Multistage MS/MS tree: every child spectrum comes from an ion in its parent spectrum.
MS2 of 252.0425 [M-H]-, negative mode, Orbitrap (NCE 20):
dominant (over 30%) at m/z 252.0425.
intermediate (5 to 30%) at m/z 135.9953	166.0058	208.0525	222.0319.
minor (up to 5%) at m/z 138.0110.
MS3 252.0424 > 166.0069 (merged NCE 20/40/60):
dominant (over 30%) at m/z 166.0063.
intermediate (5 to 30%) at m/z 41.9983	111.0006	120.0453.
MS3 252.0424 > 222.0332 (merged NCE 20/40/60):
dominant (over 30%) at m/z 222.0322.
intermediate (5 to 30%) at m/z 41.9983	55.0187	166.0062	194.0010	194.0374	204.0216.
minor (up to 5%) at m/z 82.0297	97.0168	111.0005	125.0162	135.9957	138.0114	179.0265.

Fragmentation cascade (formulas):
C12H11ClNO3- -(C4H6O2)-> C8H5ClNO-
C12H11ClNO3- -(CH2O)-> C11H9ClNO2-
So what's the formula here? C12H12ClNO3
Structure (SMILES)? O=C(O)C1CC(=O)N(Cc2ccc(Cl)cc2)C1
